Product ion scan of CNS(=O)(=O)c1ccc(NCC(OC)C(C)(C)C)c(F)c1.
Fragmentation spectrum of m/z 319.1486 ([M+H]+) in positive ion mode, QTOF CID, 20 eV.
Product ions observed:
**TALL** 217.045 [C8H10FN2O2S+]
**MEDIUM** 231.060 [C9H12FN2O2S+]	219.041
**SHORT** 287.123 [C13H20FN2O2S+]	200.018 [C8H7FNO2S+]	319.148 [C14H24FN2O3S+]
